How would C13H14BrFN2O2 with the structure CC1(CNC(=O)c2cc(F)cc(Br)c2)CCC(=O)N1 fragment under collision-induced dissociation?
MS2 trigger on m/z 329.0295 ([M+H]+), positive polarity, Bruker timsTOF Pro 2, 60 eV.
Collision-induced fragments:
# m/z,Height (%),assignment
94.022,14,C6H3F+
107.030,6,C7H4F+
108.037,8,
152.934,3,C6H2Br+
172.940,100,C6H3BrF+
188.953,10,
200.940,40,
216.949,2,
CCS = 170.2
